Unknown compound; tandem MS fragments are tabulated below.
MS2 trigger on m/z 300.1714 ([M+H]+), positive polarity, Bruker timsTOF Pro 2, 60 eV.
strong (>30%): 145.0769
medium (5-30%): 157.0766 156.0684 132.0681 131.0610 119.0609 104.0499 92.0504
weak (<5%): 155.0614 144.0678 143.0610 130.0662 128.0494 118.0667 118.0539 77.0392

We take [M+H]+, so the intact neutral weighs 300.1714 - 1.0073 = 299.1641 Da.
10 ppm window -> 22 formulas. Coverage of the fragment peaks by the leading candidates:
C10H21N9S +0.2 ppm, 84%
C17H21N3O2 +2.5 ppm, 99%
C10H18FN9O +7.7 ppm, 88%
C12H19F2N7 -9.6 ppm, 88%
C17H21N3O2 accounts for the largest share of fragment intensity and is selected (+2.5 ppm, RDBE 9).
Candidate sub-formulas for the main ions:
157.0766 C10H9N2+, loss of C7H13NO2
156.0684 C10H8N2+, loss of C7H14NO2
145.0769 C9H9N2+, loss of C8H13NO2
132.0681 C8H8N2+, loss of C9H14NO2
131.0610 C8H7N2+, loss of C9H15NO2
104.0499 C7H6N+, loss of C10H16N2O2
92.0504 C6H6N+, loss of C11H16N2O2
The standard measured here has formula C17H21N3O2 and structure COC1(CC(=O)N2CC(c3nc4ccccc4[nH]3)C2)CCC1.
